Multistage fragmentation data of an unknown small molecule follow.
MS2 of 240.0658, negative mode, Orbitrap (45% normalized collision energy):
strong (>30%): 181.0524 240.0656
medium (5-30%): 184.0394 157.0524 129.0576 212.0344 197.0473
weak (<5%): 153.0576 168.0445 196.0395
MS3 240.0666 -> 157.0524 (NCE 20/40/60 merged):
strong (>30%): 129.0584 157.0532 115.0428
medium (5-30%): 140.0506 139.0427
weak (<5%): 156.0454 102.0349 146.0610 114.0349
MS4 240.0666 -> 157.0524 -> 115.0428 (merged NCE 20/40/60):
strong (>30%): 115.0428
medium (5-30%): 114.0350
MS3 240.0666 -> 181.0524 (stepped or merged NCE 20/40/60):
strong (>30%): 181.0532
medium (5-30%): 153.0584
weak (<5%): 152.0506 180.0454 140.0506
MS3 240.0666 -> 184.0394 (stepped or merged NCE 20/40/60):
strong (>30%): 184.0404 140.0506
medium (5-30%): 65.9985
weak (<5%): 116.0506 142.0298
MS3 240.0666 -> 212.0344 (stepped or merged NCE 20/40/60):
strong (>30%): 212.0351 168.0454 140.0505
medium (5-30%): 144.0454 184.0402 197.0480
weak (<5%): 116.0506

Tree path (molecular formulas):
C14H10NO3- -(C2H3O2)-> C12H7NO-
C14H10NO3- -(C3H4O)-> C11H6NO2-
C14H10NO3- -(C2H4)-> C12H6NO3-
Q: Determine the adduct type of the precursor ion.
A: [M-H]-
Q: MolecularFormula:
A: C14H11NO3
Q: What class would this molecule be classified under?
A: Indoles and derivatives
Q: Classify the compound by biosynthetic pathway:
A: Alkaloids; Tryptophan alkaloids
Q: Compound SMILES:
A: COC(=O)c1cc(O)c2[nH]c3ccccc3c2c1
Q: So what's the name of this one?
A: Clausine E
Q: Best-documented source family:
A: Rutaceae
